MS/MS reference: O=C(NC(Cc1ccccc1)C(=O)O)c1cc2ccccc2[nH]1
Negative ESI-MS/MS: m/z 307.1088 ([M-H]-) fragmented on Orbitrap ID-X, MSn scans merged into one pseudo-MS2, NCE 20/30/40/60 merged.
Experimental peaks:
159.0554 100 C9H7N2O-
41.9982 96 CNO-
116.0500 68 C8H6N-
263.1169 33 C17H15N2O-
307.1068 15 C18H15N2O3-
246.0912 8 C17H12NO-
171.0554 5 C10H7N2O-
141.0452 3 C9H5N2-
